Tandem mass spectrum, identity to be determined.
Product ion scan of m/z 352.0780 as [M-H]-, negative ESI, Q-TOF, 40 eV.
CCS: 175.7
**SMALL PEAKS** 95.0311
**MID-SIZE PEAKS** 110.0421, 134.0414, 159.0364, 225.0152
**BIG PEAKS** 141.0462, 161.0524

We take [M-H]-, so the intact neutral weighs 352.0780 + 1.0073 = 353.0853 Da.
102 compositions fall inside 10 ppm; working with C15H16FN3O4S (+2.0 ppm; RDBE 9).
Subformula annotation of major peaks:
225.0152 C9H6FN2O2S-, loss of C6H9NO2
161.0524 C9H6FN2-, loss of C6H9NO4S
159.0364 C9H4FN2-, loss of C6H11NO4S
141.0462 C9H5N2-, loss of C6H10FNO4S
95.0311 C6H4F-, loss of C9H11N3O4S
Conclusion: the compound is O=C(O)C1CCCCN1S(=O)(=O)c1cnn(-c2ccccc2F)c1, formula C15H16FN3O4S.
A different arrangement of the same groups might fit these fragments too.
